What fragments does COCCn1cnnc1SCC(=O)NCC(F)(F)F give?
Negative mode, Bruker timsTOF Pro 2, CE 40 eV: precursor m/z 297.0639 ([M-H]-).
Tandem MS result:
strong (>30%): 126.0137 126.0670 158.0396
medium (5-30%): 67.0293 94.0403 98.9893 99.0021 99.0556 99.9968 103.9953 131.9924
weak (<5%): 75.9991
